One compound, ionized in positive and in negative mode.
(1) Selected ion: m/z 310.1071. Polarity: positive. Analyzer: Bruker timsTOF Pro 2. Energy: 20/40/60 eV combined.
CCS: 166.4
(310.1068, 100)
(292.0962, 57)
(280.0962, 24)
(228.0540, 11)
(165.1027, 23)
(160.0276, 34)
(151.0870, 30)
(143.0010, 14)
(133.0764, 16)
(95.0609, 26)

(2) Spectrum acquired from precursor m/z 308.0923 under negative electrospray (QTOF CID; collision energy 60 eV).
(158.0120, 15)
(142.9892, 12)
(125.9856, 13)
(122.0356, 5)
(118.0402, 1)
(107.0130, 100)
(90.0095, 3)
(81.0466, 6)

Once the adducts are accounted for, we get 309.0998 from 310.1071 as [M+H]+, 309.0996 from 308.0923 as [M-H]-.
Formula	C13H16ClN5O2
Fragments	from the [M+H]+ precursor, 292.0962 C13H15ClN5O+; 280.0962 C12H15ClN5O+; 160.0276 C5H7ClN3O+; 151.0870 C8H11N2O+; 95.0609 C5H7N2+
Smiles	COc1ncc(Cl)c(NC2CCOC2c2ccnn2C)n1
